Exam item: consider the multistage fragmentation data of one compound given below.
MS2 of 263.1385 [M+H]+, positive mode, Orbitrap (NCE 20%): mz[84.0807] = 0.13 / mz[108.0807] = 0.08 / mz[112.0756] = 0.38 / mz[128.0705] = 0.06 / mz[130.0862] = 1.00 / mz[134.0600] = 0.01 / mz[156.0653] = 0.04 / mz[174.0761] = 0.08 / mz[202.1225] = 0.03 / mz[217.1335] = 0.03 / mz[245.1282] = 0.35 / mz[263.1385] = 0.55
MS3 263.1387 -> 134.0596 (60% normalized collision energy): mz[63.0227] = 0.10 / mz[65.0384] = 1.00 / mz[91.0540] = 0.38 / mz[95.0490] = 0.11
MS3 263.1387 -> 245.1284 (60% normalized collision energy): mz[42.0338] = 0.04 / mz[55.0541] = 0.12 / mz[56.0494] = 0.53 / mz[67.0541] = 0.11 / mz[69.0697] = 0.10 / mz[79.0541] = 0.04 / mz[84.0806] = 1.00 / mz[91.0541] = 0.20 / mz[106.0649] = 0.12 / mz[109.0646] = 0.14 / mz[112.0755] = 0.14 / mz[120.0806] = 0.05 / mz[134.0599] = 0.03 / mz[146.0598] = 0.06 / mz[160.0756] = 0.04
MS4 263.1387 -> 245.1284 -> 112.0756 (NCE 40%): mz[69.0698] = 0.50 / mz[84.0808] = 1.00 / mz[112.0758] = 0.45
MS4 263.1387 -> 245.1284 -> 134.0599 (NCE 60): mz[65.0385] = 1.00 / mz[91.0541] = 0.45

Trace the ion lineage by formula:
C14H19N2O3+ -(C6H11NO2)-> C8H8NO+
C14H19N2O3+ -(H2O)-> C14H17N2O2+ -(C8H7NO)-> C6H10NO+
C14H19N2O3+ -(H2O)-> C14H17N2O2+ -(C6H9NO)-> C8H8NO+
Formula	C14H18N2O3
Smiles	O=C(Nc1cccc(C)c1)N1CCCC(C(=O)O)C1
